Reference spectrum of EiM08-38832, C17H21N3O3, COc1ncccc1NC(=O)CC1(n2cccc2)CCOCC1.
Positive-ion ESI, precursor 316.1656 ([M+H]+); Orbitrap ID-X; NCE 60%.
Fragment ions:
strong (>30%): 111.0551 [C5H7N2O+] 82.0649 [C5H8N+]
medium (5-30%): 151.0501 [C7H7N2O2+] 134.0963 [C9H12N+] 69.0697 [C5H9+] 79.0540 [C6H7+] 125.0708 [C6H9N2O+] 120.0806 [C8H10N+] 110.0472 [C5H6N2O+] 108.0442 [C6H6NO+] 137.0343 [C6H5N2O2+] 68.0493 [C4H6N+] 136.0266 [C6H4N2O2+] 164.1070 [C10H14NO+] 150.0913 [C9H12NO+] 81.0697 [C6H9+]
